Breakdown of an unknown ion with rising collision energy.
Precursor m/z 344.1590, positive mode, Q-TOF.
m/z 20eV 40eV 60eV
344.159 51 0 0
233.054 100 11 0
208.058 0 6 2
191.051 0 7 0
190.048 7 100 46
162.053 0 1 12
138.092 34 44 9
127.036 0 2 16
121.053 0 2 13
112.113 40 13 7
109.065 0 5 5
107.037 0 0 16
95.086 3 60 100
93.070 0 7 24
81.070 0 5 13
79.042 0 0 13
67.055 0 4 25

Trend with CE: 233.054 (C9H8F3N2O2+) dominant early, 95.086 (C7H11+) dominant late.
- Note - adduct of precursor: [M+H]+
- Major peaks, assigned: 233.054 C9H8F3N2O2+, 190.048 C8H7F3NO+, 162.053 C7H7F3N+, 138.092 C8H12NO+, 121.053 C7H7NO+, 112.113 C7H14N+, 107.037 C6H5NO+, 95.086 C7H11+
- What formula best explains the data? C16H20F3N3O2
- Candidate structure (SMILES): C(Oc1cccc(CNC(=O)N2CCC3CCCC32)n1)C(F)(F)F
